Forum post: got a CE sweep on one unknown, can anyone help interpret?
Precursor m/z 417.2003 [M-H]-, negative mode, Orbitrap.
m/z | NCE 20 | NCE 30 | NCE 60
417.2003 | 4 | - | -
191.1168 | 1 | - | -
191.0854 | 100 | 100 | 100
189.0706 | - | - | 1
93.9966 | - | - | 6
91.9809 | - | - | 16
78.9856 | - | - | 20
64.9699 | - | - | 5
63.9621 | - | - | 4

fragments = 191.0854 C7H15N2O2S-; 91.9809 CH2NO2S-; 78.9856 CH3O2S-
formula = C18H34N4O3S2
smiles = CS(=O)(=O)NCC1CCCCN1C(=O)NCC1(N2CCSCC2)CCCC1
